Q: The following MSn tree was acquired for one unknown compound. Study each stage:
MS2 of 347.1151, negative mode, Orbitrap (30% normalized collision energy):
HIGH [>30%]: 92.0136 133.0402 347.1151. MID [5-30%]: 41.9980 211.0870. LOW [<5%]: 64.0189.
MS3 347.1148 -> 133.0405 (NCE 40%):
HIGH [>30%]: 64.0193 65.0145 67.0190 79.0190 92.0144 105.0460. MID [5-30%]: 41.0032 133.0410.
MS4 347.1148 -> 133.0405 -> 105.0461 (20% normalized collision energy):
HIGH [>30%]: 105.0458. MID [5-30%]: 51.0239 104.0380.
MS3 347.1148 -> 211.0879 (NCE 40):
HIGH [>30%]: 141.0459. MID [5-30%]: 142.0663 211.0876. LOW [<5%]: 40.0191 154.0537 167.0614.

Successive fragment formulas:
C19H15N4O3- -(C12H10N2O2)-> C7H5N2O- -(CO)-> C6H5N2-
adduct	[M-H]-
formula	C19H16N4O3
smiles	Cc1nc(-c2cccc(NC(=O)c3cc(-c4ccco4)[nH]n3)c2)oc1C
